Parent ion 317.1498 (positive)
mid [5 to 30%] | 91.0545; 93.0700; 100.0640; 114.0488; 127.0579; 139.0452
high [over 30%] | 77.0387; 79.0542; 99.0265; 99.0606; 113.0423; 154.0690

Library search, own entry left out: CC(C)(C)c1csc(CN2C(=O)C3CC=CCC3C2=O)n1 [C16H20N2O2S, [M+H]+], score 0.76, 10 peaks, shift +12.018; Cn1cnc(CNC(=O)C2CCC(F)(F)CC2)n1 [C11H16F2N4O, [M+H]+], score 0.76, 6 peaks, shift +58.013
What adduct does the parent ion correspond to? [M+H]+
Neutral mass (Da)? 316.1421
Formula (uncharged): C15H22F2N2OS
Label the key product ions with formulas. 154.0690 C8H12NS+; 139.0452 C7H9NS+; 99.0606 C6H8F+; 79.0542 C6H7+; 77.0387 C6H5+
Give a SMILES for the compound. n1c(C(C)(C)C)csc1CNC(=O)C1CCC(F)(F)CC1
What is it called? N-[(4-tert-butyl-1,3-thiazol-2-yl)methyl]-4,4-difluorocyclohexane-1-carboxamide
Instrument: Bruker timsTOF Pro 2
Collision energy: 60 eV
CCS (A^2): 175.8
